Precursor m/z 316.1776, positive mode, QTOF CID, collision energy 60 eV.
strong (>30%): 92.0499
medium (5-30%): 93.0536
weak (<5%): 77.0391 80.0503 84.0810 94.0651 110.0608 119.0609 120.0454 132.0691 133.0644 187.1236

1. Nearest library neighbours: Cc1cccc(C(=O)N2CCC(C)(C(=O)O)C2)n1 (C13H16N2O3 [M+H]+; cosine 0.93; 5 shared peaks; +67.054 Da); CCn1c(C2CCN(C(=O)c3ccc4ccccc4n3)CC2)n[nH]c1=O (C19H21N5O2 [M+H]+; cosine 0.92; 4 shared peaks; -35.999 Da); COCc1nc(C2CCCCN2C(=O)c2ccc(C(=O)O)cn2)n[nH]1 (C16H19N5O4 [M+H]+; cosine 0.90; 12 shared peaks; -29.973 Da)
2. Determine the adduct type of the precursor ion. [M+H]+
3. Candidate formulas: C10H27Cl2N7 (-0.6 ppm), C16H21N5O2 (+2.5 ppm), C12H26FNO7 (+3.2 ppm); 23 CHNOPSFCl formulas within 10 ppm
4. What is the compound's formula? C16H21N5O2
5. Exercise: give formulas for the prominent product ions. 92.0499 C6H6N+
6. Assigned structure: COCc1n[nH]c(C2CCCCN2C(=O)c2cccc(C)n2)n1
